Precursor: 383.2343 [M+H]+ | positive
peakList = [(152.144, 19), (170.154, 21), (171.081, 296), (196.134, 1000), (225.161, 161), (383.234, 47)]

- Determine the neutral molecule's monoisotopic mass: 382.2256
- Formula: C23H30N2O3
- Which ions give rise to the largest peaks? 225.161 C12H21N2O2+; 196.134 C11H18NO2+; 171.081 C12H11O+
- Molecular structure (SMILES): COc1ccc2ccccc2c1CNC(=O)N1CCC(C2CCCCO2)CC1
- Structure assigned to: N-[(2-methoxynaphthalen-1-yl)methyl]-4-(oxan-2-yl)piperidine-1-carboxamide
- Which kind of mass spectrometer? Bruker timsTOF Pro 2
- CE: 20 eV
- CCS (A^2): 197.6
